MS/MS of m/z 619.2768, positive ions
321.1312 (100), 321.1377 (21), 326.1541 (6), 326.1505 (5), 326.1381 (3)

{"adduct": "[2M+Na]+", "formula": "C16H18N4O2", "rdbe": "10", "instrument": "Bruker timsTOF Pro 2", "collision_energy": "20 eV", "ccs": "240.1"}
